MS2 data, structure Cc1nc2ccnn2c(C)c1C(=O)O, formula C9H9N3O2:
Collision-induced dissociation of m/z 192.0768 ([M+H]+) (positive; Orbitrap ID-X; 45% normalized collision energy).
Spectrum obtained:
42.0336 | 6
53.0383 | 16
67.0174 | 17
68.0491 | 6
69.0443 | 6
80.0490 | 35
81.0443 | 6
81.0568 | 6
96.0439 | 7
108.0440 | 20
108.0551 | 26
119.0599 | 16
137.0705 | 6
146.0708 | 46 <C8H8N3+>
174.0658 | 100 <C9H8N3O+>
192.0763 | 15 <C9H10N3O2+>
